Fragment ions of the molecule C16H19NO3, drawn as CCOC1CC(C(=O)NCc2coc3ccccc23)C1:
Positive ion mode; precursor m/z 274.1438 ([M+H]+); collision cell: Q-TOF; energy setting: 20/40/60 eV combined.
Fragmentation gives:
high (> 30 %) at m/z 131.0501 [C9H7O+].
mid (5–30 %) at m/z 77.0392 [C6H5+], 103.0552 [C8H7+], 127.0758 [C7H11O2+], 228.1029 [C14H14NO2+].
low (≤ 5 %) at m/z 99.0446 [C5H7O2+], 148.0760 [C9H10NO+].
